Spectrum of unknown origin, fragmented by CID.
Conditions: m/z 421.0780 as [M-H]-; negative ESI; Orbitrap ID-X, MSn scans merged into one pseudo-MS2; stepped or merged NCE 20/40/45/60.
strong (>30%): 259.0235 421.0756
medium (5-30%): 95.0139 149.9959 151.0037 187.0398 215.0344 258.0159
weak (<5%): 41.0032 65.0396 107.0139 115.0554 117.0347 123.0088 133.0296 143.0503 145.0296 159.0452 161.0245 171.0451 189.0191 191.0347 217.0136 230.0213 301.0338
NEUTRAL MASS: 422.0849
FRAGMENTS: 258.0159 C13H6O6-, 215.0344 C12H7O4-, 95.0139 C5H3O2-
DIAGNOSTIC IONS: 151.0037 = flavonoid A-ring RDA ion (1,3A-)
FORMULA: C19H18O11
GROUPS: phenol, alcohol, glycoside, benzene ring
SMILES: O=c1c2c(O)cc(OC3OC(CO)C(O)C(O)C3O)cc2oc2c(O)ccc(O)c12
